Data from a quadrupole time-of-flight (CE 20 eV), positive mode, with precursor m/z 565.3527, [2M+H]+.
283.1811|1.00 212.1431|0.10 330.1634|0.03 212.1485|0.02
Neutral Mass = 282.1732
Formula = C18H22N2O
Fragments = 283.1811 C18H23N2O+; 212.1431 C15H18N+
Smiles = CC(N)C(=O)N1CCCC1Cc1ccc2ccccc2c1
